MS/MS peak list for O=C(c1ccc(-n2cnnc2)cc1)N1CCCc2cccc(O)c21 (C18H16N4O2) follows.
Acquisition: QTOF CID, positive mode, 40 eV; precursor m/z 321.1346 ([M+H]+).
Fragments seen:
117.0447 3
145.0404 16
145.0640 100 C10H9O+
148.0763 11 C9H10NO+
149.0840 32
172.0512 24 C9H6N3O+
174.0661 2 C9H8N3O+
293.1040 3 C16H13N4O2+
321.1349 12 C18H17N4O2+
CCS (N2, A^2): 183.6
